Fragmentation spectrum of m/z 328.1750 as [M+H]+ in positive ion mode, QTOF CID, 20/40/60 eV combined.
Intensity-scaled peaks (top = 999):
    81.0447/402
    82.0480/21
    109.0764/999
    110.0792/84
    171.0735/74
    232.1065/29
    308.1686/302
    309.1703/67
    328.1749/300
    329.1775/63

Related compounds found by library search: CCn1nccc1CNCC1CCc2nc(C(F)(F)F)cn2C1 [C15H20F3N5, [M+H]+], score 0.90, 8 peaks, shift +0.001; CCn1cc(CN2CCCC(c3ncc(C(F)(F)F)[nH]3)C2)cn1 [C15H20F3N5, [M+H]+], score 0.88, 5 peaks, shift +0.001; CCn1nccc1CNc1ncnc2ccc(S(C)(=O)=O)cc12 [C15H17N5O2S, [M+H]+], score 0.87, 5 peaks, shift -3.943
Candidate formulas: C15H20F3N5 (+2.0 ppm), C9H22FN7O5 (+3.3 ppm), C12H27ClFN5S (+5.4 ppm), C17H21N5O2 (-5.5 ppm); 27 CHNOPSFCl formulas within 10 ppm
Elemental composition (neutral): C15H20F3N5
MS2 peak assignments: 308.1686 C15H20F2N5+; 171.0735 C8H9F2N2+; 109.0764 C6H9N2+; 81.0447 C4H5N2+
Molecular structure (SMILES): CCn1cc(CNCC2CCc3nc(C(F)(F)F)cn3C2)cn1
